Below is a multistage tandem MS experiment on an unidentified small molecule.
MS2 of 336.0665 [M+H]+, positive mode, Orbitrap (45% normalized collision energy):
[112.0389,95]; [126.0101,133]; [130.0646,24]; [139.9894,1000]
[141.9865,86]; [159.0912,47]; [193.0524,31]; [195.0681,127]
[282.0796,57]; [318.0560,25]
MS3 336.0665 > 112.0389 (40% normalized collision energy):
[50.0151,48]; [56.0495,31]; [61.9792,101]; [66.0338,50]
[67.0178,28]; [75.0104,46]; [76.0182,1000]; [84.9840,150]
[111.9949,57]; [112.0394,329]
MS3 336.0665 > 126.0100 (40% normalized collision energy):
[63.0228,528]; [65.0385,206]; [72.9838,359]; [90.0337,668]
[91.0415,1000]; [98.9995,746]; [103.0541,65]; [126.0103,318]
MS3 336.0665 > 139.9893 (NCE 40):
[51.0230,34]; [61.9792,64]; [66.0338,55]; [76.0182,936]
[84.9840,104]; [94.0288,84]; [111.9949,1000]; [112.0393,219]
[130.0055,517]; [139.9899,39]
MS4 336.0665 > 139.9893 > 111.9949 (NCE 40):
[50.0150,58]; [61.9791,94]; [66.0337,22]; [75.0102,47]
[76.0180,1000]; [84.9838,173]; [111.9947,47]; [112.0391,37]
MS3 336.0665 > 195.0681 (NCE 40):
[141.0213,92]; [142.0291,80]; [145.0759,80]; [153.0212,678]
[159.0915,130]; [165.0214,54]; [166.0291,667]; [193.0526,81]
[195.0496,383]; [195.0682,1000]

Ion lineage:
C16H16Cl2N3O+ -(C10H11ClN2O)-> C6H5ClN+
C16H16Cl2N3O+ -(C10H13ClN2)-> C6H3ClNO+ -(CO)-> C5H3ClN+
C16H16Cl2N3O+ -(C6H4ClNO)-> C10H12ClN2+
{"formula": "C16H15Cl2N3O", "smiles": "O=C(Nc1cccc(Cl)c1N1CCCC1)c1cccnc1Cl", "name": "2-chloro-N-[3-chloro-2-(1-pyrrolidinyl)phenyl]nicotinamide"}
